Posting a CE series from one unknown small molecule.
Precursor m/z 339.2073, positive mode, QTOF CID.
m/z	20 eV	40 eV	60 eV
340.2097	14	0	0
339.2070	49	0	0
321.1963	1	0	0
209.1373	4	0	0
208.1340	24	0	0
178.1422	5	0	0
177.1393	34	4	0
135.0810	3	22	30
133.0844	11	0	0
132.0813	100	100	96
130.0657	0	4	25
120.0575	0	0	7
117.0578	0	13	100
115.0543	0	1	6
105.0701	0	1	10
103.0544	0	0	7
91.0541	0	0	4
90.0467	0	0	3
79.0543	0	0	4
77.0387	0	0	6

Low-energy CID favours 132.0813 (C9H10N+), whereas high-energy CID favours 117.0578 (C8H7N+).
adduct: [M+H]+
fragments: 208.1340 C12H18NO2+, 177.1393 C11H17N2+, 135.0810 C9H11O+, 132.0813 C9H10N+, 130.0657 C9H8N+, 117.0578 C8H7N+, 105.0701 C8H9+
formula: C21H26N2O2
smiles: CCN(C(=O)Cc1ccc(C)c(OC)c1)C1CCCc2cccnc21
